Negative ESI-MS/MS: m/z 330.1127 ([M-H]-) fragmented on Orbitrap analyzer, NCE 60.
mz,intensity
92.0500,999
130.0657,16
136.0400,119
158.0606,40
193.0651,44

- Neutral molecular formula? C21H17NO3
- What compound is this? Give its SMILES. CC(=CC(=O)Nc1ccccc1C(=O)O)c1ccc2ccccc2c1
